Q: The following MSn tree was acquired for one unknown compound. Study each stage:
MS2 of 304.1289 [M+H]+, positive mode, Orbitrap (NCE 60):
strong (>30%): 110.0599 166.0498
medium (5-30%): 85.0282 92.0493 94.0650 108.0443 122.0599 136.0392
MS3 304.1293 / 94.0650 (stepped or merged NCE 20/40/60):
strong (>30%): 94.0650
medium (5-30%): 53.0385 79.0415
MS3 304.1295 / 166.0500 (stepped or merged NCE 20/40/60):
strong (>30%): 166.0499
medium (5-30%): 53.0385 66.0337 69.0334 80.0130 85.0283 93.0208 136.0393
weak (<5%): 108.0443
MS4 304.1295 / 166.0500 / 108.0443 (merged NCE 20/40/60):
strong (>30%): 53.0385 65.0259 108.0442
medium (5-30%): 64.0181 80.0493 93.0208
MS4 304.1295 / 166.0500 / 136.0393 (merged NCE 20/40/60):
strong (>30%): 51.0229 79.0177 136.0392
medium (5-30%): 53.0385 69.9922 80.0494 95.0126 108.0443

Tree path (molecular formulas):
C15H18N3O4+, minus C9H10N2O4 gives C6H8N+
C15H18N3O4+, minus C7H10N2O gives C8H8NO3+, minus C2H2O2 gives C6H6NO+
C15H18N3O4+, minus C7H10N2O gives C8H8NO3+, minus CH2O gives C7H6NO2+
FORMULA	C15H17N3O4
SMILES	COc1ccc(C(=O)NCc2cccnc2OC)c(OC)n1
NAME	2,6-DIMETHOXY-N-[(2-METHOXYPYRIDIN-3-YL)METHYL]PYRIDINE-3-CARBOXAMIDE
